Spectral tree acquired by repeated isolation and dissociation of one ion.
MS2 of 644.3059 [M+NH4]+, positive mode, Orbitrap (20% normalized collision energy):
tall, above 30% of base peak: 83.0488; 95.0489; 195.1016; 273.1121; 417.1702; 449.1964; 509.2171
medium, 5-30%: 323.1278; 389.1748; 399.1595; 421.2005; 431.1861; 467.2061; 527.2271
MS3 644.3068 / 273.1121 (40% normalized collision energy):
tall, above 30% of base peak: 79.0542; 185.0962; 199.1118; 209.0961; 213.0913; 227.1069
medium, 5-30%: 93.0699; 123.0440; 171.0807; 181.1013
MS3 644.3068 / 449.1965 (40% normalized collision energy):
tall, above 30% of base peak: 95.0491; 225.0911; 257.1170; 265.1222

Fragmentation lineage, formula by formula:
C34H46NO11+, minus C18H29NO7 gives C16H17O4+
C34H46NO11+, minus C7H17NO5 gives C27H29O6+
FORMULA	C34H42O11
CLASS	Lipids and lipid-like molecules > Prenol lipids > Triterpenoids
SMILES	CC=C(C)C(=O)OC1C2(O)CC3=C4CC(=O)OC(c5ccoc5)C4(C)CCC3C(C)(C2=O)C(C(OC(C)=O)C(=O)OC)C1(C)C
